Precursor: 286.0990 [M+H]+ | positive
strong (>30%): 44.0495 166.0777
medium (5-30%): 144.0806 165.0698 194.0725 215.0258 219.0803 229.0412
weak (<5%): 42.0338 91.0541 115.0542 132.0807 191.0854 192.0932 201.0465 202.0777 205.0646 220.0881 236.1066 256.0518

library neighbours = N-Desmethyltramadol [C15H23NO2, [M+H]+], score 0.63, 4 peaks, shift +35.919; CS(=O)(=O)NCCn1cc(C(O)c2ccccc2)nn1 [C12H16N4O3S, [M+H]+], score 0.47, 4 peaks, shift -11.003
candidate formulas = C16H16NO2P (-0.5 ppm), C17H16ClNO (-1.1 ppm), C10H15F4N3S (-2.0 ppm), C7H16FN5O4S (+3.6 ppm); 15 CHNOPSFCl formulas within 5 ppm
formula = C17H16ClNO
diagnostic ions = 91.0541 = benzyl/tropylium
class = Dibenzoxepines
smiles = CN1CC2c3ccccc3Oc3ccc(Cl)cc3C2C1
name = Asenapine
instrument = Orbitrap ID-X
collision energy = 60% (normalized)
